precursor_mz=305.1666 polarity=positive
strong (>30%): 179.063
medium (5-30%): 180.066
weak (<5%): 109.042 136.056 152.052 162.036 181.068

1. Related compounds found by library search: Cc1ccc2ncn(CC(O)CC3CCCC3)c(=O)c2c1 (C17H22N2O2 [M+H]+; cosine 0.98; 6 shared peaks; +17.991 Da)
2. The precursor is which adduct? [M+H]+
3. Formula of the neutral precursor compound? C17H21FN2O2
4. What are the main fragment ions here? 179.063 C9H8FN2O+, 162.036 C9H5FNO+
5. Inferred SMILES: Cc1cc2c(=O)n(CC(O)CC3CCCC3)cnc2cc1F
6. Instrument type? Bruker timsTOF Pro 2
7. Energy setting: 40 eV
8. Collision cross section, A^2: 176.0
